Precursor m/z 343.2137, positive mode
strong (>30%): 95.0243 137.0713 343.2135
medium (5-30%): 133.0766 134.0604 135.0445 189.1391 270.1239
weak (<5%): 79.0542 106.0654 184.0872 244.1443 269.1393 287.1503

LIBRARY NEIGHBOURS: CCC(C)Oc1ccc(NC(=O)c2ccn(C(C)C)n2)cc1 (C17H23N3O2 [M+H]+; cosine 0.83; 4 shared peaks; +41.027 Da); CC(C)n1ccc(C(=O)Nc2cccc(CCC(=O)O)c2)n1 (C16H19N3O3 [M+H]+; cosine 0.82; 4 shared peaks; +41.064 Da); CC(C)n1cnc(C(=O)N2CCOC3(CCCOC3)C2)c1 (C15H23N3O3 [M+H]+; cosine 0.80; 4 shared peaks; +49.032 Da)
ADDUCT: [M+H]+
CANDIDATE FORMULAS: C16H27FN4O3 (-0.9 ppm), C19H26N4O2 (+2.5 ppm), C15H32ClFN2O3 (-6.2 ppm); 33 CHNOPSFCl formulas within 10 ppm
FORMULA: C19H26N4O2
GROUPS: amide, benzene ring, pyrazole
SMILES: CCC(C)NC(=O)c1ccc(NC(=O)c2ccn(C(C)C)n2)c(C)c1
INSTRUMENT: Bruker timsTOF Pro 2
COLLISION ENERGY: stepped 20/40/60 eV
CCS: 196.5
